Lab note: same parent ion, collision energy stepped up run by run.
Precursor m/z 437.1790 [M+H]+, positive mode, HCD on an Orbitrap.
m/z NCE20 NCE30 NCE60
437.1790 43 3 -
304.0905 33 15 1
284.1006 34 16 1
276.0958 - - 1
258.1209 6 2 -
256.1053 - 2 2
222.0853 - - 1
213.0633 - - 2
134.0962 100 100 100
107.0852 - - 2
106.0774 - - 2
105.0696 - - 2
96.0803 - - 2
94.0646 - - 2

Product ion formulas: 304.0905 C12H13F3N3O3+, 284.1006 C13H13F3N3O+, 134.0962 C9H12N+
Formula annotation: C21H23F3N4O3
Identify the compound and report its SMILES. Cc1ccc(N2CC(C(=O)N3CCC(c4nnc(C(F)(F)F)o4)CC3)CC2=O)cc1C
